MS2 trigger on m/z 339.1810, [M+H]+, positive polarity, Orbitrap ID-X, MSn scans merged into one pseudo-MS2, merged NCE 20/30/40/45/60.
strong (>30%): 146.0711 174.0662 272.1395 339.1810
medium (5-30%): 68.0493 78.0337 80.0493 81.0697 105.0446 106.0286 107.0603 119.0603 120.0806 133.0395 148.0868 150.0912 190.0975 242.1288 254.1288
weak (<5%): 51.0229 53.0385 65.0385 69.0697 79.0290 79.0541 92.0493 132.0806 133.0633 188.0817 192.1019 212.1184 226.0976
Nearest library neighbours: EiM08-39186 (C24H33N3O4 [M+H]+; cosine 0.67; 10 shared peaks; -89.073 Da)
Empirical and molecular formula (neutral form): C19H22N4O2
Neutral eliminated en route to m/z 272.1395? C4H5N
Enter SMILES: Cc1nc2ccc(NC(=O)CC3(n4cccc4)CCOCC3)cc2[nH]1
